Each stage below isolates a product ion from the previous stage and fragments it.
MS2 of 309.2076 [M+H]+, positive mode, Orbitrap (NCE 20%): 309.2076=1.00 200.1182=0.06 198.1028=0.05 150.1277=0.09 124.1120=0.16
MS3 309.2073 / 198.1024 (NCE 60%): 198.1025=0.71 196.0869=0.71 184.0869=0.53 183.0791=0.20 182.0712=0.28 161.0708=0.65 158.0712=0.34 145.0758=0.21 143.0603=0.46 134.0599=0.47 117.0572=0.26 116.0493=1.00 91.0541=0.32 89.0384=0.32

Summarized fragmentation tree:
C19H25N4+, minus C7H13N gives C12H12N3+
Composition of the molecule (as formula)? C19H24N4. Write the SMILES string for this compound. N#Cc1cc2c(nc1N1CC(N3CC4CCCC4C3)C1)CCC2.
